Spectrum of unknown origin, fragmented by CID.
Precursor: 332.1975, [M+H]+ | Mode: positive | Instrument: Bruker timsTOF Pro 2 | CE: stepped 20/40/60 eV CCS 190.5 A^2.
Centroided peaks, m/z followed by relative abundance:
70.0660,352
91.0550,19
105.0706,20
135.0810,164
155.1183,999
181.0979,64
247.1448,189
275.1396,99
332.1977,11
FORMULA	C18H25N3O3
RDBE	8
GROUPS	amide, methoxy, urea, benzene ring, pyrrolidine
SMILES	COc1cc(C)cc(CNC(=O)N2CCCC2C(=O)NC2CC2)c1
